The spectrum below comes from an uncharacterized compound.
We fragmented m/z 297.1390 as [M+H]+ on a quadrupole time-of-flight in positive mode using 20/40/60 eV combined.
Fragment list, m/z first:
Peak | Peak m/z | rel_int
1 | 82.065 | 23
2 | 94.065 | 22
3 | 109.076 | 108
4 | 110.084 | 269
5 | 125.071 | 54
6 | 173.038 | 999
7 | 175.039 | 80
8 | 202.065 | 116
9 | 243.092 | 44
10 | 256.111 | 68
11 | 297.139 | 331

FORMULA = C13H20N4O2S
SMILES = Cc1nn(C)c(C)c1S(=O)(=O)N(CCC#N)CC1CC1
NAME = N-(2-cyanoethyl)-N-(cyclopropylmethyl)-1,3,5-trimethyl-1H-pyrazole-4-sulfonamide
